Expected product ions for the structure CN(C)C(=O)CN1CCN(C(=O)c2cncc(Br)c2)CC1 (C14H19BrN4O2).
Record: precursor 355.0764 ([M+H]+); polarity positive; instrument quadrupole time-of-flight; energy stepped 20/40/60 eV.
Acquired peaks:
98.0841 : 3 (C5H10N2+)
155.9446 : 44 (C5H3BrN+)
183.9395 : 54 (C6H3BrNO+)
226.9816 : 19 (C8H8BrN2O+)
252.9977 : 18 (C10H10BrN2O+)
282.0245 : 100 (C11H13BrN3O+)
355.0769 : 44 (C14H20BrN4O2+)
Collision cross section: 182.1
